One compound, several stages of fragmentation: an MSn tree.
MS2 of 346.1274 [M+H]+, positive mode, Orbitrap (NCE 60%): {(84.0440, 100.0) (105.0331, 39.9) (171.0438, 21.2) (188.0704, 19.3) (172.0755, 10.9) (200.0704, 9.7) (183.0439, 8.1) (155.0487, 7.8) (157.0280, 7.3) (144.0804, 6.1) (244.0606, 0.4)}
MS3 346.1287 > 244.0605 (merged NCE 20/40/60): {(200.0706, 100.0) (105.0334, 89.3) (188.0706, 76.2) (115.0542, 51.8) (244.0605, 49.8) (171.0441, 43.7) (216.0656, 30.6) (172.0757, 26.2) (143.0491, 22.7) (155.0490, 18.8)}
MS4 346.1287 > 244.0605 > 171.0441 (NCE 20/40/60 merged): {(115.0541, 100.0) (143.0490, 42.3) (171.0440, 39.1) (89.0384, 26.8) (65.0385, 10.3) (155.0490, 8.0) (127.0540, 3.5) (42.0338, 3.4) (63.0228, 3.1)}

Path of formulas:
C18H20NO6+ -(C5H10O2)-> C13H10NO4+ -(C2H3NO2)-> C11H7O2+
FORMULA: C18H19NO6
SMILES: C(=O)(OCC1CCCO1)C1=C(C)NC2(O)c3ccccc3C(=O)C12O
